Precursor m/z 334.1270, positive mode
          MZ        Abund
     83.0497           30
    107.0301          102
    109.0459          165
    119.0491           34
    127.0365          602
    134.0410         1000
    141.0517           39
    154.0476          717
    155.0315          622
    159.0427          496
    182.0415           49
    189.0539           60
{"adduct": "[M+H]+", "candidate_formulas": "C13H21ClFN5S (+2.1 ppm), C15H18F3NO4 (+2.8 ppm), C10H19ClF3N5O2 (+5.4 ppm); 61 CHNOPSFCl formulas within 10 ppm", "formula": "C15H18F3NO4", "fragments": "189.0539 C11H9O3+; 182.0415 C9H6F2NO+; 159.0427 C8H6F3+", "rdbe": "6", "smiles": "COC(C(=O)NC1CCOCC1O)c1ccccc1C(F)(F)F", "instrument": "Bruker timsTOF Pro 2", "collision_energy": "60 eV", "ccs": "169.3"}
